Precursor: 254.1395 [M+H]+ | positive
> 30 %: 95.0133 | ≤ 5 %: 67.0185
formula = C13H19NO4
fragments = 95.0133 C5H3O2+; 67.0185 C4H3O+
rdbe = 5
groups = amide; methoxy; morpholine; furan
smiles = COCC1CN(C(=O)c2ccoc2)CC(C)(C)O1
instrument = Bruker timsTOF Pro 2
collision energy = 60 eV
ccs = 153.3
